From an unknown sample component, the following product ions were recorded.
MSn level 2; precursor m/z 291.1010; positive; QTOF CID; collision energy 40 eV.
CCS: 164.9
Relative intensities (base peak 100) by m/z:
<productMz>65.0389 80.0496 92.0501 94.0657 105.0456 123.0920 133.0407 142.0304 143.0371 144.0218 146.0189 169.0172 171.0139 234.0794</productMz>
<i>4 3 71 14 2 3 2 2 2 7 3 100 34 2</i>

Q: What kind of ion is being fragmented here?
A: [M+H]+
Q: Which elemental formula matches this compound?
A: C14H15ClN4O
Q: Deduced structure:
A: Cc1nccc(NC(=O)N(C)Cc2cccnc2)c1Cl
Q: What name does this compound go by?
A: 1-(3-chloro-2-methylpyridin-4-yl)-3-methyl-3-[(pyridin-3-yl)methyl]urea
